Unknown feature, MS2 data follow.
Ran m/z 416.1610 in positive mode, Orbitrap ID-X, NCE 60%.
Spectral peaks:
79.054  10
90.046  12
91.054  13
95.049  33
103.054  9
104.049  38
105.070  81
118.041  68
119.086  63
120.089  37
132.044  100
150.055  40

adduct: [M+H]+
formula: C24H21N3O4
smiles: O=C(NO)c1ccc(Cn2c(=O)n(CCc3ccccc3)c(=O)c3ccccc32)cc1
